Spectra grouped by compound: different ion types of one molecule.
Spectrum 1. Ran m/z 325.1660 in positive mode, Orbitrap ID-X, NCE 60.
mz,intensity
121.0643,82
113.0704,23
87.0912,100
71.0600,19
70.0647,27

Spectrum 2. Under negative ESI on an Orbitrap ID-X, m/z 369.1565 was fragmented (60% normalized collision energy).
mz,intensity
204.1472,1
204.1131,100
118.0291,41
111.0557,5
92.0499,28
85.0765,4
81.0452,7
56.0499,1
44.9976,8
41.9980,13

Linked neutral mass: 324.1587 from 325.1660 as [M+H]+; 324.1583 from 369.1565 as [M+HCOO]-
{"formula": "C18H20N4O2", "fragments": "from the [M+HCOO]- precursor, 92.0499 C6H6N-; 85.0765 C4H9N2-; 81.0452 C4H5N2-; 41.9980 CNO-", "smiles": "C1CN(C(=O)Nc2ccccc2)CCN1C(=O)Nc1ccccc1", "name": "1,4-Piperazinedicarboxanilide"}
